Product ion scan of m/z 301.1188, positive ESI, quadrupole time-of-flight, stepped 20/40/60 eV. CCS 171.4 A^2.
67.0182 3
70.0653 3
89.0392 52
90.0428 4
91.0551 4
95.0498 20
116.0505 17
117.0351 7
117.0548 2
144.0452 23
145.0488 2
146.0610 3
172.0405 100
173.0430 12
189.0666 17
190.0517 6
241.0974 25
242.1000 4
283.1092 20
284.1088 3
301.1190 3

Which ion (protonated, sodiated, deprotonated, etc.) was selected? [M+H]+
Assigned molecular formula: C16H16N2O4
Best-matching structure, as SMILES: O=C(O)CC1(NC(=O)c2cccc(-c3cnco3)c2)CCC1
